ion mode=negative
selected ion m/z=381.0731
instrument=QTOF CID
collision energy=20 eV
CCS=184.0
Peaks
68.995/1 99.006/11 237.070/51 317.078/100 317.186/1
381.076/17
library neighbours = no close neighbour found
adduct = [M-H]-
neutral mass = 382.0810
formula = C14H17F3N2O5S
fragments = 317.078 C13H15F2N2O3S-; 99.006 C2H2F3O-
smiles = C1C(OCC(F)(F)F)CCCN1c1ccc(S(N)(=O)=O)cc1C(=O)O
